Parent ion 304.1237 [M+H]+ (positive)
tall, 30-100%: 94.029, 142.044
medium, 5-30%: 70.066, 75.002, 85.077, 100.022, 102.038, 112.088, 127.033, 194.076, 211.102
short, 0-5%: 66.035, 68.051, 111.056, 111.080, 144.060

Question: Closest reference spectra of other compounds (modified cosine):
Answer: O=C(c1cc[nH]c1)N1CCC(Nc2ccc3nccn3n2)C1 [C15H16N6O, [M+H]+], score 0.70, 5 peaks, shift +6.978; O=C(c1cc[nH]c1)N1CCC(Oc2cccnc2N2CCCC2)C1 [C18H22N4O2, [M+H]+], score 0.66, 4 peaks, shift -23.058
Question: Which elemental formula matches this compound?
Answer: C14H17N5OS
Question: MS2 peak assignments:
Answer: 211.102 C9H15N4S+, 194.076 C9H12N3S+, 142.044 C5H8N3S+, 127.033 C5H7N2S+, 94.029 C5H4NO+, 85.077 C4H9N2+, 70.066 C4H8N+
Question: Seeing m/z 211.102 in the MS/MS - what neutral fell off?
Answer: C5H3NO
Question: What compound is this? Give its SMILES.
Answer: C1(CNc2nc(C3CC3)ns2)(NC(=O)c2ccc[nH]2)CC1
Question: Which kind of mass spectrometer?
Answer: Bruker timsTOF Pro 2
Question: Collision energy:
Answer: 40 eV
Question: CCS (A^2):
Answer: 171.3
